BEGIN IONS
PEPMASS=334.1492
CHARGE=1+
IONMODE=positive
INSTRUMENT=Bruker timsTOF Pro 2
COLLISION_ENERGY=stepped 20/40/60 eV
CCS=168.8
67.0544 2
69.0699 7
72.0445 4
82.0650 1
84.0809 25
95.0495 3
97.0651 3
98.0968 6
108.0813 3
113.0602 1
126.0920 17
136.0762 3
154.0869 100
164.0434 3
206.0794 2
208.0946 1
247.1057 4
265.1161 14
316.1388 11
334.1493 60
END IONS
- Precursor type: [M+H]+
- Possible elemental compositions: C13H18F3N5O2 (+2.0 ppm), C16H25F2NS2 (+6.8 ppm), C8H25ClN7O3P (-7.7 ppm); 46 CHNOPSFCl formulas within 10 ppm
- So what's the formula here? C13H18F3N5O2
- Annotated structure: CN1CCCCC(C(=O)NCC(n2cncn2)C(F)(F)F)C1=O
